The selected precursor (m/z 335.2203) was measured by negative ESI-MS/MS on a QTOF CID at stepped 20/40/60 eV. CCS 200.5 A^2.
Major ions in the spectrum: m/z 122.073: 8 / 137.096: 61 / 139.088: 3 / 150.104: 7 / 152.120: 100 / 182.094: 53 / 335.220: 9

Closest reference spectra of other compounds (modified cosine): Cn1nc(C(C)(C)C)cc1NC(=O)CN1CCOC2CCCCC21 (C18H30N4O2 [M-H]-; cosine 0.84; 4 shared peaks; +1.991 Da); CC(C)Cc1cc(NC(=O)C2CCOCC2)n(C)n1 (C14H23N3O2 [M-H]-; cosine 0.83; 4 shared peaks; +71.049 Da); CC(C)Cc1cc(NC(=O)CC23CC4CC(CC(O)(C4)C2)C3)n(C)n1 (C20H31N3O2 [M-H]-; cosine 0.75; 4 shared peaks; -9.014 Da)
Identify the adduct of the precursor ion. [M-H]-
Monoisotopic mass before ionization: 336.2274
Give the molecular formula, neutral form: C16H28N6O2
Parent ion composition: C16H27N6O2-
For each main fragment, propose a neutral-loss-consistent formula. 182.094 C8H12N3O2-; 152.120 C8H14N3-; 150.104 C8H12N3-; 139.088 C7H11N2O-; 122.073 C6H8N3-
In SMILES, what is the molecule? C(=O)(Nc1cc(C(C)(C)C)nn1C)NC1CCN(CC(N)=O)CC1
